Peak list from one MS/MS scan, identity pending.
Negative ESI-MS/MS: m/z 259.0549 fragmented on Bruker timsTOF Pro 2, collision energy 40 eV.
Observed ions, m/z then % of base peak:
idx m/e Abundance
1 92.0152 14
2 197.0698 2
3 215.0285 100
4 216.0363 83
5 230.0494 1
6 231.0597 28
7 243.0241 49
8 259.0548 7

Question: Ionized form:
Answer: [M-H]-
Question: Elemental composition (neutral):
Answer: C13H12N2O2S
Question: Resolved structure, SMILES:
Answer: CCc1c(C)sc2nc(-c3ccoc3)[nH]c(=O)c12
